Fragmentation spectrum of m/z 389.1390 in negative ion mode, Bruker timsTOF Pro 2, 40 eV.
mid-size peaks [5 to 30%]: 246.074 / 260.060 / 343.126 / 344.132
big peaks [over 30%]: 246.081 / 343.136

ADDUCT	[M+HCOO]-
NEUTRAL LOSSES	CH2O2 (formic acid from the adduct) to 343.136
FORMULA	C18H21ClN4O
SMILES	O=C(NCC1CC1)C1CCCN(c2ccc3cc(Cl)cnc3n2)C1
